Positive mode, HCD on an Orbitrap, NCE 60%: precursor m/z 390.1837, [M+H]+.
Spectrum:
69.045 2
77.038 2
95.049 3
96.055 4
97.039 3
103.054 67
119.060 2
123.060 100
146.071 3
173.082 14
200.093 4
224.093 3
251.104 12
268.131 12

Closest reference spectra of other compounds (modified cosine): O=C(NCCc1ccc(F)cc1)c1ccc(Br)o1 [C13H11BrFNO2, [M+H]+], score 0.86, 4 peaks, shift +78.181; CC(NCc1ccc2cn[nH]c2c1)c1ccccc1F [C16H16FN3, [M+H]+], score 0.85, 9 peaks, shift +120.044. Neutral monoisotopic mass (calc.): 389.1764. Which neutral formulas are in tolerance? C21H20FN7 (0.0 ppm), C12H23N9O6 (-1.8 ppm), C15H30F3N3OS2 (-4.7 ppm); 47 CHNOPSFCl formulas within 5 ppm. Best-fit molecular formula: C21H20FN7. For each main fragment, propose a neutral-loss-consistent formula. 268.131 C13H14N7+; 251.104 C13H11N6+; 173.082 C9H9N4+; 123.060 C8H8F+; 103.054 C8H7+. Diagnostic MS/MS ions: 77.038 = phenyl. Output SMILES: CC(Nc1cc(-c2cnn(C)c2)cc(Nc2cnccn2)n1)c1ccc(F)cc1. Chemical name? ilginatinib.
